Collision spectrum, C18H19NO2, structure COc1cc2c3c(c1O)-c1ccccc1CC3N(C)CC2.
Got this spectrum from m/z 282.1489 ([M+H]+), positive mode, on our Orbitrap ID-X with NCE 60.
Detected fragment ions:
251.1066 9 C17H15O2+
236.0831 15 C16H12O2+
219.0804 61 C16H11O+
218.0725 5 C16H10O+
208.0882 18 C15H12O+
207.0803 4 C15H11O+
202.0775 2 C16H10+
201.0697 11 C16H9+
194.0725 5 C14H10O+
191.0853 100 C15H11+
190.0775 22 C15H10+
189.0698 6 C15H9+
180.0931 8 C14H12+
179.0853 7 C14H11+
178.0775 3 C14H10+
177.0697 3 C14H9+
165.0697 8 C13H9+
44.0493 2 C2H6N+
